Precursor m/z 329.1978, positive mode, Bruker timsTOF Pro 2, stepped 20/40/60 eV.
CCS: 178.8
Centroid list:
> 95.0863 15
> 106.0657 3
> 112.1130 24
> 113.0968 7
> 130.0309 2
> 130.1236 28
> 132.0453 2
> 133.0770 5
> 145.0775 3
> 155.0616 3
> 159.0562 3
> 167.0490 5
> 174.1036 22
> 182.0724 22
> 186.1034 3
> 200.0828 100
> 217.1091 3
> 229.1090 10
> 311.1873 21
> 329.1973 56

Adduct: [M+H]+
Formula: C18H24N4O2
Smiles: CCC1(CO)CCCN1C(=O)Nc1cn(C)nc1-c1ccccc1
